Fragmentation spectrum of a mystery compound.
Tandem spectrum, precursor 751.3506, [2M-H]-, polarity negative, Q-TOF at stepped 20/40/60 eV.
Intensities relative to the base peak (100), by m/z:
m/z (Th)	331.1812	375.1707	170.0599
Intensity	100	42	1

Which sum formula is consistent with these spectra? C23H24N2O3. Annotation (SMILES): Cc1ccc2c(CC(=O)N3CCC(C(=O)O)(c4ccccc4)CC3)c[nH]c2c1. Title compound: 1-[2-(6-methyl-1H-indol-3-yl)acetyl]-4-phenylpiperidine-4-carboxylic acid.
